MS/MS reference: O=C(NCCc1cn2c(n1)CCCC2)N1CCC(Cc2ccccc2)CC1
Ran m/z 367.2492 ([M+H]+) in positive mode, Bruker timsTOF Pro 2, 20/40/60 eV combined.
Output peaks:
(91.054 : 0.03) <C7H7+>
(107.061 : 0.03) <C6H7N2+>
(108.068 : 0.02) <C6H8N2+>
(136.100 : 0.07) <C8H12N2+>
(149.108 : 0.20) <C9H13N2+>
(192.114 : 1.00) <C10H14N3O+>
(367.250 : 0.06) <C22H31N4O+>
